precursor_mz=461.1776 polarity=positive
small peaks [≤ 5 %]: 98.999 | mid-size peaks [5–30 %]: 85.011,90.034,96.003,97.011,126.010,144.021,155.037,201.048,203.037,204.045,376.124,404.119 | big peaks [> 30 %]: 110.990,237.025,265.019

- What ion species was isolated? [M+H]+
- Formulas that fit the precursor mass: C23H29ClN4O2S (+0.8 ppm), C14H33N6O5PS2 (+2.6 ppm), C13H26F6N6O3S (+2.6 ppm), C24H21F5N4 (+3.7 ppm); 131 CHNOPSFCl formulas within 5 ppm
- Empirical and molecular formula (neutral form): C23H29ClN4O2S
- Exercise: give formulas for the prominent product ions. 265.019 C12H10ClN2OS+; 237.025 C11H10ClN2S+; 110.990 C5H3OS+
- Assigned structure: Cc1ncc(Cl)cc1NCc1ccc(C(=O)NC(CC2CCCC2)C(=O)NC2CC2)s1
- Instrument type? Orbitrap ID-X, MSn scans merged into one pseudo-MS2
- Which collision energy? stepped or merged NCE 20/30/40/60
